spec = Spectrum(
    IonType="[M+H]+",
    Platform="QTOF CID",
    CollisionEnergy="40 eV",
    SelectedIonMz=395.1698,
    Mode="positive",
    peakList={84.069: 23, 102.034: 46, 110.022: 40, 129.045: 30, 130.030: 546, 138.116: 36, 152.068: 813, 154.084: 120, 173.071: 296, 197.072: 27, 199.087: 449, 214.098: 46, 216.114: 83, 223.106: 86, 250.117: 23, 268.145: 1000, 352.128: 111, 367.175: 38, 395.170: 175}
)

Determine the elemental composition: C19H21F3N4O2. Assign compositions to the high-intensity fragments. 268.145 C16H18N3O+; 199.087 C12H11N2O+; 152.068 C6H9F3N+. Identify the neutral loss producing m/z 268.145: C3H4F3NO. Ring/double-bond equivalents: 10. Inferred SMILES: N#Cc1ccccc1C(=O)N1CCN(C2CCCN(CC(F)(F)F)C2=O)CC1.
